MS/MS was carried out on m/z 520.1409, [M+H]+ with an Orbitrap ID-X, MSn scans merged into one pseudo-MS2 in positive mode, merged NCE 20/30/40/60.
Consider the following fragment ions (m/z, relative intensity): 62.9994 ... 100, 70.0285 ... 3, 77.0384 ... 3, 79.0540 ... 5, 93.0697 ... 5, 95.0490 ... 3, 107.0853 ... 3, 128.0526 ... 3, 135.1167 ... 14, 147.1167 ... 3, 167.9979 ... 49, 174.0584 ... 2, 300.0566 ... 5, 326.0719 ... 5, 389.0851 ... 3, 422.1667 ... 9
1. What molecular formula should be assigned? C23H32Cl2NO6P
2. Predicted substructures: phosphate, carbamate, benzene ring, steroid-type tetracycle
3. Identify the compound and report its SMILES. CC12CCC3c4ccc(OC(=O)N(CCCl)CCCl)cc4CCC3C1CCC2OP(=O)(O)O
4. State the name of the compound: Estramustine phosphate
